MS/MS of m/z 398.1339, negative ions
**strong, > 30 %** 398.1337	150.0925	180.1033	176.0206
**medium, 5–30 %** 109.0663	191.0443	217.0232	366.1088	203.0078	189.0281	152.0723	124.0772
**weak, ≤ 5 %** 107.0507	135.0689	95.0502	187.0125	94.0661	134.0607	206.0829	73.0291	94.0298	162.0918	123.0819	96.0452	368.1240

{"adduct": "[M-H]-", "formula": "C18H20F3N3O4", "smiles": "CCc1ccc(C2COCCN2C(=O)Nc2cnc(C(F)(F)F)cc2OC)o1", "name": "3-(5-ethylfuran-2-yl)-N-[4-methoxy-6-(trifluoromethyl)pyridin-3-yl]morpholine-4-carboxamide", "instrument": "Bruker timsTOF Pro 2", "collision_energy": "20/40/60 eV combined", "ccs": "193.9"}
